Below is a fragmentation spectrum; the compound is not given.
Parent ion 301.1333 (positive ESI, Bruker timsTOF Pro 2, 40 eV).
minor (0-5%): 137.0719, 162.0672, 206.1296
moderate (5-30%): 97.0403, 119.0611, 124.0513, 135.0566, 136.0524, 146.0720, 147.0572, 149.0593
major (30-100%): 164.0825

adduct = [M+H]+
neutral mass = 300.1256
fragments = 164.0825 C8H10N3O+, 147.0572 C5H11N2OS+, 135.0566 C7H7N2O+, 119.0611 C7H7N2+, 97.0403 C4H5N2O+
formula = C12H20N4O3S
rdbe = 5
groups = aniline nitrogen, sulfonamide, pyrrolidine
smiles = CCCOc1nccnc1N1CCC(S(=O)(=O)NC)C1
